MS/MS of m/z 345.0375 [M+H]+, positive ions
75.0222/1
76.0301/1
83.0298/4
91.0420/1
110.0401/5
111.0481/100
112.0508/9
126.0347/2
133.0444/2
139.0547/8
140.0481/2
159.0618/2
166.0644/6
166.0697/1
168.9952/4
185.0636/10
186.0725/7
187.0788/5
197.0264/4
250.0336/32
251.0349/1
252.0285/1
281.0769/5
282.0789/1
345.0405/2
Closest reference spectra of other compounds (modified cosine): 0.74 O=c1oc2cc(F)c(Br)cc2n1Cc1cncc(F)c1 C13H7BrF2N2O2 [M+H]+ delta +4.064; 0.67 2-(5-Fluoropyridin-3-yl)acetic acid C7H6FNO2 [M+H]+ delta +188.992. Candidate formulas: C13H13FN2O4S2 (+0.4 ppm), C15H11F3O4S (-8.1 ppm), C16H6F6O2 (+8.8 ppm); 136 CHNOPSFCl formulas within 10 ppm. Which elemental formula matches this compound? C13H13FN2O4S2. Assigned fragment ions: 250.0336 C12H9FNO2S+, 110.0401 C6H5FN+. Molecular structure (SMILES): CNS(=O)(=O)c1cccc(S(=O)(=O)Nc2ccccc2F)c1. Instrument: Bruker timsTOF Pro 2. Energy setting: stepped 20/40/60 eV. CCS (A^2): 169.8.
